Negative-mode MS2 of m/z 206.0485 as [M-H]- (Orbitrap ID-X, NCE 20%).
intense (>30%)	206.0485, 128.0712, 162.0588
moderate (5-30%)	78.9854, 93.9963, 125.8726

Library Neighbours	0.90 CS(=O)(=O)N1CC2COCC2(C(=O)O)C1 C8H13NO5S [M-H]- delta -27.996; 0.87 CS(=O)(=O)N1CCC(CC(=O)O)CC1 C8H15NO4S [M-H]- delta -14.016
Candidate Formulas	C8H6FN5O (+0.7 ppm), C8H14FNS2 (+2.9 ppm), C7H13NO4S (-3.6 ppm), C5H7F2N5O2 (-4.9 ppm); 5 CHNOPSFCl formulas within 5 ppm
Formula	C7H13NO4S
Rdbe	2
Smiles	C1CN(S(C)(=O)=O)CCC1C(=O)O
